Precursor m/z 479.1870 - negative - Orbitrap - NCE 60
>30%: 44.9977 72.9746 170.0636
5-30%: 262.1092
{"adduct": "[M+HCOO]-", "neutral_mass": "434.1889", "precursor_ion": "C24H27N6O3S-", "fragments": "262.1092 C15H12N5-", "formula": "C23H26N6OS", "rdbe": "14", "groups": "amide; thioether; benzene ring; pyrazole", "smiles": "c12cc(-c3ccc(C)c(C)c3)nn1ccn1c(SCC(=O)NC3CCCCC3)nnc21", "name": "N-CYCLOHEXYL-2-{[9-(3,4-DIMETHYLPHENYL)PYRAZOLO[1,5-A][1,2,4]TRIAZOLO[3,4-C]PYRAZIN-3-YL]SULFANYL}ACETAMIDE"}
